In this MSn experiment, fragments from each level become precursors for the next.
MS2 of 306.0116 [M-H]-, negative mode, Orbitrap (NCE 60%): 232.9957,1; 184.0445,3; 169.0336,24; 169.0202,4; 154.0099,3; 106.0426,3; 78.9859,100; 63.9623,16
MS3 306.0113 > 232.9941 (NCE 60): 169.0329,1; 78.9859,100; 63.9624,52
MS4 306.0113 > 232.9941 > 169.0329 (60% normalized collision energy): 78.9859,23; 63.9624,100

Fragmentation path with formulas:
C10H12NO6S2- -(C2H3NO2)-> C8H9O4S2- -(O2S)-> C8H9O2S-
Top-ranked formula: C10H13NO6S2
Give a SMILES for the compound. Cc1ccc(S(C)(=O)=O)cc1S(=O)(=O)NCC(=O)O
